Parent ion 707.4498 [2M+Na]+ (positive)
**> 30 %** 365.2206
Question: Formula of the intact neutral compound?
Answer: C21H30N2O2
Question: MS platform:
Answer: Bruker timsTOF Pro 2
Question: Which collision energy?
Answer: 60 eV
Question: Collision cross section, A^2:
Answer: 264.9
